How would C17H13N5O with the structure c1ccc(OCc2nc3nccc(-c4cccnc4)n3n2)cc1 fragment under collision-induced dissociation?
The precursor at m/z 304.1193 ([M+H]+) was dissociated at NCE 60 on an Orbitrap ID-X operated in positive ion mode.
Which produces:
High	211.085 [C11H9N5+]	210.077 [C11H8N5+]	183.066	170.058	157.063	156.055
Mid	228.088 [C11H10N5O+]	174.066	158.071	143.047	141.044	130.052	114.033	107.049 [C7H7O+]	79.054 [C6H7+]
